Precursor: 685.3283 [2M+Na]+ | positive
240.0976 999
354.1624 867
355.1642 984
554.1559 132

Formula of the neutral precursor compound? C18H22FN3O2
Parent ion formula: C36H44F2N6NaO4+
MS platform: Bruker timsTOF Pro 2
Energy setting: 60 eV
Collision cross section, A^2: 245.2
